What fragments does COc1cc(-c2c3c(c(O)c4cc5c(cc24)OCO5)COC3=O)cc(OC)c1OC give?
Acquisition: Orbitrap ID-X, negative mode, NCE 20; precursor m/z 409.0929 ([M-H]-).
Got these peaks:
335.0541/2,335.0919/8,349.0713/3,350.0785/20,364.0944/5,394.0683/2,396.0844/2,409.0919/100
